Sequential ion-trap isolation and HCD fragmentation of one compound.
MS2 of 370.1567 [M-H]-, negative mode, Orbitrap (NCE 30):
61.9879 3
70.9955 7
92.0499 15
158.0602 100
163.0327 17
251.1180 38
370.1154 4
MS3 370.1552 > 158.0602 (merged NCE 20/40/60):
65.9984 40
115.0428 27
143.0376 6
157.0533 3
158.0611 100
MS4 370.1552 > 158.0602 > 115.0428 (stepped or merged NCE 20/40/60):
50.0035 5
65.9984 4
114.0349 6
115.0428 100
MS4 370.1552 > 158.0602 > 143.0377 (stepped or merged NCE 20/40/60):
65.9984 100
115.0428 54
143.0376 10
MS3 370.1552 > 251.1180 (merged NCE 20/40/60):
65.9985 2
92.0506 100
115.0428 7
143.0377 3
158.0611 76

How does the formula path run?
C23H20N3O2- -(C13H12N2O)-> C10H8NO- -(C2H3O)-> C8H5N-
C23H20N3O2- -(C13H12N2O)-> C10H8NO- -(CH3)-> C9H5NO-
C23H20N3O2- -(C7H5NO)-> C16H15N2O-
1. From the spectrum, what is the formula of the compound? C23H21N3O2
2. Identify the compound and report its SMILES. CC1(CC(=O)Nc2ccccc2)Nc2ccccc2C(=O)N1c1ccccc1
